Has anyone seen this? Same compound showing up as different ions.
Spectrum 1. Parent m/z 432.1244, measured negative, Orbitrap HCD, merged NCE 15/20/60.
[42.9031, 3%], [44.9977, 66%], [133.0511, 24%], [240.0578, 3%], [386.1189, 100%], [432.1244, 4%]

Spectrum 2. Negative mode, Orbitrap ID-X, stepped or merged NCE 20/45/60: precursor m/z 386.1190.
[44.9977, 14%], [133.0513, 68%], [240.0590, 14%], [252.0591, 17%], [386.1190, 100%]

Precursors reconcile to 387.1262 from 432.1244 as [M+HCOO]-; 387.1263 from 386.1190 as [M-H]-.
Neutral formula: C19H19ClFN5O. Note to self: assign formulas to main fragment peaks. from the [M-H]- precursor, 133.0513 C6H5N4-. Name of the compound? N-[(3-CHLORO-4-FLUOROPHENYL)METHYL]-1-{[1,2,4]TRIAZOLO[4,3-A]PYRIDIN-3-YL}PIPERIDINE-4-CARBOXAMIDE. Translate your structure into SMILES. C(NC(=O)C1CCN(c2nnc3ccccn23)CC1)c1ccc(F)c(Cl)c1.
